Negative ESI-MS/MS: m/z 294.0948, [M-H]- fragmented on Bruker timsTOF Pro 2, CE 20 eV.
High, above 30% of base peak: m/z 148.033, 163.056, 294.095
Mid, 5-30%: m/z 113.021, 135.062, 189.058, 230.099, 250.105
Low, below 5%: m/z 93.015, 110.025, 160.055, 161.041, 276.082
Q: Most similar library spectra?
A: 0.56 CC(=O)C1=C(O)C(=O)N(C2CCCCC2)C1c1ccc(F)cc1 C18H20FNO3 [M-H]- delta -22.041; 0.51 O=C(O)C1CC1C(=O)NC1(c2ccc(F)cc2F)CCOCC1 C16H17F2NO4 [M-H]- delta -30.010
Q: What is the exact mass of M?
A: 295.1020
Q: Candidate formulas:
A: C15H15F2NO3 (+0.3 ppm), C12H20Cl2FN3 (+0.8 ppm), C8H15F2N7OS (-2.1 ppm), C18H17NOS (-3.4 ppm), C11H11F2N7O (+9.4 ppm); 32 CHNOPSFCl formulas within 10 ppm
Q: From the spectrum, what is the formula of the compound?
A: C15H15F2NO3
Q: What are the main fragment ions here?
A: 276.082 C15H12F2NO2-; 250.105 C14H14F2NO-; 230.099 C14H13FNO-; 135.062 C9H8F-; 113.021 C6H3F2-
Q: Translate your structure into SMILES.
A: O=C(O)C1CC1C(=O)NC(c1cc(F)ccc1F)C1CC1
